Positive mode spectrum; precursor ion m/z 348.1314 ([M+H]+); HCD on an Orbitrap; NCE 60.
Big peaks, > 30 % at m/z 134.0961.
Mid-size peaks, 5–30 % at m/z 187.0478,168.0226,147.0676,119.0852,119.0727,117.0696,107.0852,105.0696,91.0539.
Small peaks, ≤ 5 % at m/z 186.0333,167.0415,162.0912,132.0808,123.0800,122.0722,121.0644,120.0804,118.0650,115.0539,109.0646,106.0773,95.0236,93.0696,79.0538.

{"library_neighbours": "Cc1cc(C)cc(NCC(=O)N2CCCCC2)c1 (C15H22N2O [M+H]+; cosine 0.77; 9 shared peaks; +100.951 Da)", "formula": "C18H16F3N3O", "fragments": "187.0478 C8H6F3N2+; 147.0676 C9H9NO+; 134.0961 C9H12N+; 119.0727 C8H9N+; 107.0852 C8H11+", "smiles": "Cc1cc(C)cc(NC(=O)Cn2c(C(F)(F)F)nc3ccccc32)c1"}
